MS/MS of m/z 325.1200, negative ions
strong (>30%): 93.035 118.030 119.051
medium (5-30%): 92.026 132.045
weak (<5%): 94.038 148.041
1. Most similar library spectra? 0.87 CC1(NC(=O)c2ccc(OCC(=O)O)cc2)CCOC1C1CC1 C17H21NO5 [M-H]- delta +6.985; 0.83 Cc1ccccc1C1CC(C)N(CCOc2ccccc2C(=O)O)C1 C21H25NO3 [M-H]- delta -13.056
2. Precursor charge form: [M-H]-
3. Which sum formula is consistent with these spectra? C18H18N2O4
4. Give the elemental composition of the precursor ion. C18H17N2O4-
5. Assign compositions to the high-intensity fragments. 132.045 C8H6NO-; 119.051 C8H7O-; 118.030 C7H4NO-; 93.035 C6H5O-; 92.026 C6H4O-
6. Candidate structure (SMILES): O1Cc2ccc(C(=O)NCCNC(=O)c3ccc(O)cc3)cc2C1
7. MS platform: Bruker timsTOF Pro 2
8. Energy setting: 60 eV
9. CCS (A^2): 186.0
